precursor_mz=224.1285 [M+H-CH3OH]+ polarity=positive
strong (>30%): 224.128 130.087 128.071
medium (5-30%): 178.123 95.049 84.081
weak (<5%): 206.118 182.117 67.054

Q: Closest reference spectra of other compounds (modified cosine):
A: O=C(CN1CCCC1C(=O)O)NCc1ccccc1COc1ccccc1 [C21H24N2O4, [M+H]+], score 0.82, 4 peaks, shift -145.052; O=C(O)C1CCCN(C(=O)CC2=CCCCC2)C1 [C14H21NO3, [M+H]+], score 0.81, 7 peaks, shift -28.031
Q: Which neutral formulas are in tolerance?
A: C13H21NO4 (+1.5 ppm), C11H23F2NOS (+2.3 ppm), C10H22FNO5 (-3.0 ppm), C7H22N5O3P (+5.5 ppm), C11H18FN5O (-8.2 ppm); 8 CHNOPSFCl formulas within 10 ppm
Q: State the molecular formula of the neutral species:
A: C13H21NO4
Q: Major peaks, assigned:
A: 178.123 C11H16NO+; 130.087 C6H12NO2+; 128.071 C6H10NO2+; 95.049 C6H7O+; 84.081 C5H10N+
Q: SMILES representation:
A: COC1(CC(=O)N2CCCCC2C(=O)O)CCC1
Q: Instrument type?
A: Bruker timsTOF Pro 2
Q: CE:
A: 20 eV
Q: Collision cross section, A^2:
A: 147.8
